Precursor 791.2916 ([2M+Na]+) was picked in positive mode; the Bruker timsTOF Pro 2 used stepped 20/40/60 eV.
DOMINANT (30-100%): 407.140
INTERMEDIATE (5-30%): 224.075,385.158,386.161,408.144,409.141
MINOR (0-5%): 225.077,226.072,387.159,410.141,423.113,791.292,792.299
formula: C21H24N2O3S
fragments: 224.075 C11H14NO2S+
smiles: c1ccccc1S(=O)(=O)N1CCCCC1C(=O)N1c2ccccc2CC1C
